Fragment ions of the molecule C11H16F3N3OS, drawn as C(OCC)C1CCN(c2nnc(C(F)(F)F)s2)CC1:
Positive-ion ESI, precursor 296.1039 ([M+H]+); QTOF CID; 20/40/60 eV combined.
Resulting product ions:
(79.054, 0.06)
(81.070, 0.07)
(96.006, 0.04)
(123.017, 0.08)
(152.973, 0.11)
(182.000, 0.65)
(183.996, 0.04)
(196.015, 0.22)
(208.015, 0.05)
(222.031, 0.05)
(250.062, 0.59)
(296.104, 1.00)
CCS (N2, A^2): 161.5
